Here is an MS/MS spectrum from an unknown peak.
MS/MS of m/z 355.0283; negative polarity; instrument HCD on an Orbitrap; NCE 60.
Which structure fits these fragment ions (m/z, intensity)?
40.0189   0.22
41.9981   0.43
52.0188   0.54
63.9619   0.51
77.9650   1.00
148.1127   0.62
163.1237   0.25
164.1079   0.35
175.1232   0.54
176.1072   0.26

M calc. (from [M+Cl]-): 355.0283 - 34.9694 = 320.0589 Da
46 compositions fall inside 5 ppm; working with C12H17ClN2O4S (-2.7 ppm; RDBE 5).
Fragments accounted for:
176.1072 C11H14NO-, loss of CH3Cl2NO3S
77.9650 NO2S-, loss of C12H17Cl2NO2
63.9619 O2S-, loss of C12H17Cl2N2O2
52.0188 C3H2N-, loss of C9H15Cl2NO4S
41.9981 CNO-, loss of C11H17Cl2NO3S; cyanate
Correct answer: CCC1CCCN(C(=O)c2cc(S(N)(=O)=O)oc2Cl)C1 with formula C12H17ClN2O4S
